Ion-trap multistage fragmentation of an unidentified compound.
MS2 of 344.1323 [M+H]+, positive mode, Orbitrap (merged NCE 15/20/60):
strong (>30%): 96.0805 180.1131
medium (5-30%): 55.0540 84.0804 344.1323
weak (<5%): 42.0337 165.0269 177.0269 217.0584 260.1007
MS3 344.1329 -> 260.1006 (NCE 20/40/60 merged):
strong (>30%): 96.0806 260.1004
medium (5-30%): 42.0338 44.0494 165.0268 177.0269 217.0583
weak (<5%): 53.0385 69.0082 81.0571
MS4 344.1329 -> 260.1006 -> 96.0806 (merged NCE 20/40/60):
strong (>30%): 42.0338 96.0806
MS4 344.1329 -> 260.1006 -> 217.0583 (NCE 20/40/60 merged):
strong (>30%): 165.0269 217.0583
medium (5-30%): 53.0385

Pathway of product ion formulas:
C14H17F3N5O2+ -(C3H4N2O)-> C11H13F3N3O+ -(C5H3F3N2O)-> C6H10N+
C14H17F3N5O2+ -(C3H4N2O)-> C11H13F3N3O+ -(C2H5N)-> C9H8F3N2O+
What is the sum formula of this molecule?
C14H16F3N5O2
Structure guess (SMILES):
Cc1nc(CN2CCC(Oc3nccc(C(F)(F)F)n3)CC2)no1
